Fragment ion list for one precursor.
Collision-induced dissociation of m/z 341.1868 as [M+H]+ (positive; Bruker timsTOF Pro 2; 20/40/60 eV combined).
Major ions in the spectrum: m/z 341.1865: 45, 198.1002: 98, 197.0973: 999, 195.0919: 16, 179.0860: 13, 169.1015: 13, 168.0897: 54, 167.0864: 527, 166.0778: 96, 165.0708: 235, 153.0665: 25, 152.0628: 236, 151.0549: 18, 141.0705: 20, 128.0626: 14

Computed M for [M+H]+: 341.1868 - 1.0073 = 340.1795
Neutral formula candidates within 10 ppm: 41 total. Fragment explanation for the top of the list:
C11H26FN6O3P +2.1 ppm, 83%
C20H24N2O3 +2.4 ppm, 91%
C10H22F2N8O3 +3.6 ppm, 89%
C25H24O -9.4 ppm, 87%
Scoring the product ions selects C20H24N2O3 (mass error +2.4 ppm, RDBE 10).
Working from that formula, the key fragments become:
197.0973 C14H13O+, loss of C6H12N2O2
167.0864 C13H11+, loss of C7H14N2O3
165.0708 C13H9+, loss of C7H16N2O3
152.0628 C12H8+, loss of C8H17N2O3
Assign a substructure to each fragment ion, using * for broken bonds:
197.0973 *Cc1ccc(-c2ccccc2)cc1OC
167.0864 *Cc1ccc(-c2ccccc2)cc1*
165.0708 *Cc1ccc(-c2ccccc2)cc1*
152.0628 *c1ccc(-c2ccccc2)cc1*
Solution: (2S,4S)-4-methoxy-1-({3-methoxy-[1,1'-biphenyl]-4-yl}methyl)pyrrolidine-2-carboxamide (C20H24N2O3), SMILES C1C(OC)CN(Cc2ccc(-c3ccccc3)cc2OC)C1C(N)=O.
